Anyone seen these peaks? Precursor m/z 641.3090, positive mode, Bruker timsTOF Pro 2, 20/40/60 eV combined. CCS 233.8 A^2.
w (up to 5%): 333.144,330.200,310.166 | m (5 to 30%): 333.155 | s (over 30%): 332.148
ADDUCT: [2M+Na]+
FORMULA: C17H19N5O
